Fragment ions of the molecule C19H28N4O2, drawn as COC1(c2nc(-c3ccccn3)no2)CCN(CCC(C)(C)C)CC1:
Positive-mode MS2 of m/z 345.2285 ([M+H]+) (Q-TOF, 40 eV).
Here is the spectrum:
strong (>30%): 200.083 [C11H10N3O+] 198.186 [C12H24NO+] 172.088 [C10H10N3+] 142.123 [C8H16NO+]
medium (5-30%): 313.203 [C18H25N4O+] 166.160 [C11H20N+] 145.077 114.128 [C7H16N+] 110.097 [C7H12N+] 78.034 [C5H4N+]
weak (<5%): 229.109 [C12H13N4O+] 157.077 132.057 [C7H6N3+]
CCS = 183.4
